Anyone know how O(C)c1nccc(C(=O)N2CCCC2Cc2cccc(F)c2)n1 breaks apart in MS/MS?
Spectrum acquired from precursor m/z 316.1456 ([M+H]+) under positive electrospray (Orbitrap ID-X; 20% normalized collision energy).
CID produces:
67.0541 (23), 109.0447 (119), 135.0604 (28), 154.0609 (312), 163.0916 (518), 166.0610 (505), 206.0925 (25), 298.1348 (60), 316.1454 (999)
